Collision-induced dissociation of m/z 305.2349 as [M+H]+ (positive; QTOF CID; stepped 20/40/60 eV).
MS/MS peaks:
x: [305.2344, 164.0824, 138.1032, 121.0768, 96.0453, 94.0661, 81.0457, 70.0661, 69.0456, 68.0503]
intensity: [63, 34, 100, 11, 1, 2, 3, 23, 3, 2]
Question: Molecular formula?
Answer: C17H28N4O
Question: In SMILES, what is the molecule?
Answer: CC1CCC(C)(CNC(=O)N2CCC(n3cccn3)C2)CC1
Question: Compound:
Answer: N-[(1,4-dimethylcyclohexyl)methyl]-3-(1H-pyrazol-1-yl)pyrrolidine-1-carboxamide
